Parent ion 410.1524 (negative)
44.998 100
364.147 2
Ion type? [M+HCOO]-. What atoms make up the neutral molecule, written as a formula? C21H20FN3O2. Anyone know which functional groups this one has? amide, benzene ring, indole, pyrrolidine, aryl fluoride. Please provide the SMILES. NC(=O)c1cn(CC(=O)N2CCCC2c2ccc(F)cc2)c2ccccc12. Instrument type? Orbitrap ID-X. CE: NCE 20.
